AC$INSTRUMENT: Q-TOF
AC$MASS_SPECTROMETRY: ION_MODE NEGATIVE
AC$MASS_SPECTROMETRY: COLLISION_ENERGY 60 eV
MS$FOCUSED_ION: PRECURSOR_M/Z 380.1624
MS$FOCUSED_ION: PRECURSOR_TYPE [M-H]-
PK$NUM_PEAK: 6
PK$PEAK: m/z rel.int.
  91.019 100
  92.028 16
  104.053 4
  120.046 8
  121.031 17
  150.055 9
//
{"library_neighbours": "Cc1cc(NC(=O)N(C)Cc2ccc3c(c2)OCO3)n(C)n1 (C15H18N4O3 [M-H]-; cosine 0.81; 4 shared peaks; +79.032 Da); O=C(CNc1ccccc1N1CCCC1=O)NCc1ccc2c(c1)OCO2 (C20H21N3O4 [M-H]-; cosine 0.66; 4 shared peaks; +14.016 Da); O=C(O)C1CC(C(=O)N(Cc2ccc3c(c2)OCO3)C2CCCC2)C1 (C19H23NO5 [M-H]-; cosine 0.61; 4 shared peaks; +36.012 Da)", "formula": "C21H23N3O4", "smiles": "CC(Nc1ccc(N2CCCC2=O)cc1)C(=O)NCc1ccc2c(c1)OCO2", "name": "N-[(1,3-dioxaindan-5-yl)methyl]-2-{[4-(2-oxopyrrolidin-1-yl)phenyl]amino}propanamide"}
